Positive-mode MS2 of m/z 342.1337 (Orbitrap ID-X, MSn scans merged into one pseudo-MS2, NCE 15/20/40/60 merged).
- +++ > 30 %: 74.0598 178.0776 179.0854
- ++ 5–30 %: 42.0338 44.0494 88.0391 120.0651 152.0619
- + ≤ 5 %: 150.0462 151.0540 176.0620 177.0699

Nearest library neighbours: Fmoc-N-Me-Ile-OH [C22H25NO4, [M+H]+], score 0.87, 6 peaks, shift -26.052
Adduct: [M+H]+
Formula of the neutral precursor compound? C19H19NO5
Which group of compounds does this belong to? Fluorenes
Compound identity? Fmoc-O-methyl-D-Ser
Write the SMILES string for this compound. COCC(NC(=O)OCC1c2ccccc2-c2ccccc21)C(=O)O
